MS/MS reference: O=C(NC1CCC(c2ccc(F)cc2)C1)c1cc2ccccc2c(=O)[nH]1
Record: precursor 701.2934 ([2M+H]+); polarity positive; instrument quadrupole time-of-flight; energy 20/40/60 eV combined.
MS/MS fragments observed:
{"msms": [[109.045, 3, "C7H6F+"], [144.045, 7, "C9H6NO+"], [171.057, 2], [189.066, 9, "C10H9N2O2+"], [351.151, 100, "C21H20FN2O2+"]]}
